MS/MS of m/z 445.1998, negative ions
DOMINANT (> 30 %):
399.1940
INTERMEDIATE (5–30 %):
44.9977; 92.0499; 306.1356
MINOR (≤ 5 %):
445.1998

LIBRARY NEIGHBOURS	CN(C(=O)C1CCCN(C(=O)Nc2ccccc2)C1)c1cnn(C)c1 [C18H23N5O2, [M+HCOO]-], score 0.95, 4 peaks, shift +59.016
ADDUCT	[M+HCOO]-
FORMULA	C23H24N6O
FRAGMENTS	399.1940 C23H23N6O-; 306.1356 C17H16N5O-; 92.0499 C6H6N-
SMILES	O=C(Nc1ccccc1)N1CCC(Nc2nc(-c3cccnc3)nc3c2CCC3)C1
INSTRUMENT	Orbitrap ID-X
COLLISION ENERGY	NCE 15%
